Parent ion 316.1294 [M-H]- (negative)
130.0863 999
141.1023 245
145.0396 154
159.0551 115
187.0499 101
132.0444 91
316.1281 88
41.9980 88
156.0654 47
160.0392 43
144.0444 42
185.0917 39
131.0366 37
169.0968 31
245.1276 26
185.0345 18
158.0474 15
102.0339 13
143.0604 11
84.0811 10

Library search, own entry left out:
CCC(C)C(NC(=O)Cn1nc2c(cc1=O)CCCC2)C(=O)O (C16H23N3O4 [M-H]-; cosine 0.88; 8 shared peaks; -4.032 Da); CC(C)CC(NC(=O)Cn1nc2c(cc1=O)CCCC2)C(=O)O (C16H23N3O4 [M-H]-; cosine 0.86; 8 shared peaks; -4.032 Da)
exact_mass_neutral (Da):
317.1376
Possible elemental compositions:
C10H20N7O3P (+0.5 ppm), C9H16FN9O3 (+2.1 ppm), C16H19N3O4 (-2.8 ppm); 19 CHNOPSFCl formulas within 5 ppm
Neutral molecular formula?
C16H19N3O4
Any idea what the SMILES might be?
CC(C)CC(NC(=O)Cn1ncc2ccccc2c1=O)C(=O)O
MS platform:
Orbitrap ID-X
CE:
NCE 30
